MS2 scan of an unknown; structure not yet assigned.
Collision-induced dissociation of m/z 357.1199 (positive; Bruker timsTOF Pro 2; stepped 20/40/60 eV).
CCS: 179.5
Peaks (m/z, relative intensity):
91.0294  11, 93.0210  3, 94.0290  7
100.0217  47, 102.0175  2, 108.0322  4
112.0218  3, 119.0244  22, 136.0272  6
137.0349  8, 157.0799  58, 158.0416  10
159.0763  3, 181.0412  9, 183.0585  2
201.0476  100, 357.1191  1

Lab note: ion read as [M+H]+, so M = 357.1199 - 1.0073 = 356.1126 Da.
Candidates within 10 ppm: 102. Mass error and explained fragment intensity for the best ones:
C10H16N10O3S -0.4 ppm, 100%
C16H22FN2O2PS +0.7 ppm, 98%
C15H18F2N4O2S +2.2 ppm, 100%
C13H20F3N2O4P +3.8 ppm, 93%
Fragment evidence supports C15H18F2N4O2S and C10H16N10O3S equally; accepted formula C15H18F2N4O2S at +2.2 ppm with RDBE 8.
Candidate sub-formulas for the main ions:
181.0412 C8H6FN2O2+, loss of C7H13FN2S
158.0416 C7H6F2NO+, loss of C8H13N3OS
157.0799 C7H13N2S+, loss of C8H6F2N2O2
137.0349 C6H5N2O2+, loss of C9H14F2N2S
136.0272 C6H4N2O2+, loss of C9H15F2N2S
119.0244 C6H3N2O+, loss of C9H16F2N2OS
100.0217 C4H6NS+, loss of C11H13F2N3O2
94.0290 C5H4NO+, loss of C10H15F2N3OS
91.0294 C5H3N2+, loss of C10H16F2N2O2S
Identified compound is 1-[6-(2,2-difluoroethoxy)pyridin-2-yl]-3-ethyl-3-[2-(1,3-thiazol-2-yl)ethyl]urea; C15H18F2N4O2S; CCN(CCc1nccs1)C(=O)Nc1cccc(OCC(F)F)n1
